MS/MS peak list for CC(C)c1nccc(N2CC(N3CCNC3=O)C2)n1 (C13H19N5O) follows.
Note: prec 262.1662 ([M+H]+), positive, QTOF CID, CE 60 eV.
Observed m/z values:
80.050 (41, C5H6N+), 81.046 (62, C4H5N2+), 106.053 (24, C6H6N2+), 134.072 (42, C7H8N3+), 135.080 (25), 150.103 (100, C8H12N3+), 160.087 (13, C9H10N3+)
